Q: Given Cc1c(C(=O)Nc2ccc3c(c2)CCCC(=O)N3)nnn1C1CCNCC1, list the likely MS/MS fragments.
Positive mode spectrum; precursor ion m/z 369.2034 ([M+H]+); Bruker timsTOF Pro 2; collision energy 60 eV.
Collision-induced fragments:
{"masses": [82.067, 84.082, 108.082, 132.082, 147.093, 159.093, 161.072, 171.093, 182.085, 185.072, 189.098, 202.098],
 "heights": [63, 96, 47, 54, 40, 100, 46, 42, 35, 41, 41, 37]}
CCS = 211.0
